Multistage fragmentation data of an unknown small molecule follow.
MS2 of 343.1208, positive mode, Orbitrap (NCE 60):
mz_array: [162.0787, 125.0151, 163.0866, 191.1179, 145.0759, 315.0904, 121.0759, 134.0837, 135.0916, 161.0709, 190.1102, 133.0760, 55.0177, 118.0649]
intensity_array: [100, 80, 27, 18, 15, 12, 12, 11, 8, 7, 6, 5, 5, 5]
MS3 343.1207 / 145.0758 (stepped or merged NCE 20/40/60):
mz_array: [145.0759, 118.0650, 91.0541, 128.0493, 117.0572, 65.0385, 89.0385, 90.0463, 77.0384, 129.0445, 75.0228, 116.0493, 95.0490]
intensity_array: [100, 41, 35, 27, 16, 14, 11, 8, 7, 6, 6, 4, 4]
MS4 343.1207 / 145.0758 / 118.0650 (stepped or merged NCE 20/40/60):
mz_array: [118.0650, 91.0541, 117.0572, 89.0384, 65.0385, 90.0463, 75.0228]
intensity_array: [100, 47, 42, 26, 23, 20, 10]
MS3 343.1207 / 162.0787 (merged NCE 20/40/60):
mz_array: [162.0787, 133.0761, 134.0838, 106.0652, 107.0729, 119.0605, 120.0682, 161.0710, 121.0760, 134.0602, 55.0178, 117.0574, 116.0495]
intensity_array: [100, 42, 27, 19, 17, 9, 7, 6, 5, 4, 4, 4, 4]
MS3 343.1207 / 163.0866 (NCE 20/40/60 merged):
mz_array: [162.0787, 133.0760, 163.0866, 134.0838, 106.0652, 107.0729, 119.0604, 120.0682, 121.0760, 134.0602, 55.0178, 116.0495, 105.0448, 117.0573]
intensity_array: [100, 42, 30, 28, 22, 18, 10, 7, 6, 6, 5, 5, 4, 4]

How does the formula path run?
C19H20ClN2O2+, minus C10H11ClO2 gives C9H9N2+, minus CHN gives C8H8N+
C19H20ClN2O2+, minus C10H10ClO gives C9H10N2O+
C19H20ClN2O2+, minus C10H9ClO gives C9H11N2O+
Question: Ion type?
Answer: [M+H]+
Question: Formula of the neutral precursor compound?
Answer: C19H19ClN2O2
Question: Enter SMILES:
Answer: CCN1C(=O)CCc2cc(NC(=O)Cc3ccccc3Cl)ccc21
